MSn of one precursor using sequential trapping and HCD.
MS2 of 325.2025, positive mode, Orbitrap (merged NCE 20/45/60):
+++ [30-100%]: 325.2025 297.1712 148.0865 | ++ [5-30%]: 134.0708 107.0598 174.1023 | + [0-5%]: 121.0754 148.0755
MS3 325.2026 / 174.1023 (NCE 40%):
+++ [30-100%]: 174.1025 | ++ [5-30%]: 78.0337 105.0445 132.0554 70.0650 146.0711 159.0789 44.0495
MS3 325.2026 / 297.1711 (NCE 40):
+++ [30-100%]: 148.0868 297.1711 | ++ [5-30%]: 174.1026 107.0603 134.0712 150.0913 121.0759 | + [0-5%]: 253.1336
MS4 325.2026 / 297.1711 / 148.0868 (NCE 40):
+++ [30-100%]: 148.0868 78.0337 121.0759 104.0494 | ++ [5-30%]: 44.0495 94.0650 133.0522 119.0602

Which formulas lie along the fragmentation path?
C19H25N4O+, minus C9H13NO gives C10H12N3+
C19H25N4O+, minus C2H4 gives C17H21N4O+, minus C9H11NO gives C8H10N3+
1. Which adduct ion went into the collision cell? [M+H]+
2. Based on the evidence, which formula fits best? C19H24N4O
3. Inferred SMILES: COc1cccc(N2CCN(c3cc(C4CCC4)ncn3)CC2)c1
